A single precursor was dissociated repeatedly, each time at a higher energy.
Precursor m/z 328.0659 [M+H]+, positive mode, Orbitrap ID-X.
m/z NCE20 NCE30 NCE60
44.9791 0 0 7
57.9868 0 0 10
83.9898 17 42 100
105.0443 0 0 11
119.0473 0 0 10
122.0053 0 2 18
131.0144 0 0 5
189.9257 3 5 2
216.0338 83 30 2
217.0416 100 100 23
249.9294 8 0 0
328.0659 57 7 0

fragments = 217.0416 C9H7N5S+; 216.0338 C9H6N5S+
formula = C15H10FN5OS
smiles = Fc1ccc(OCc2nnc3sc(-c4cccnc4)nn23)cc1
